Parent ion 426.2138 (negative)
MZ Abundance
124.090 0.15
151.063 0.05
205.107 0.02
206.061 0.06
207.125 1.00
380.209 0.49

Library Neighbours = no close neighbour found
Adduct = [M+HCOO]-
Formula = C21H27N5O2
Precursor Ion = C22H28N5O4-
Name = N-[cyclopropyl(phenyl)methyl]-4-[(4-methoxypyrimidin-2-yl)amino]piperidine-1-carboxamide
Smiles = COc1ccnc(NC2CCN(C(=O)NC(c3ccccc3)C3CC3)CC2)n1
Instrument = Bruker timsTOF Pro 2
Collision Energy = stepped 20/40/60 eV
Ccs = 213.3
